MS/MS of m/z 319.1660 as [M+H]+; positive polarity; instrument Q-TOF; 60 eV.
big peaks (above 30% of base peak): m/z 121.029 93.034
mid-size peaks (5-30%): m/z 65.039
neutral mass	318.1580
formula	C17H22N2O4
precursor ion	C17H23N2O4+
rdbe	8
smiles	NC(=O)C1(O)CCN(C(=O)c2cccc(OC3CCCC3)c2)C1
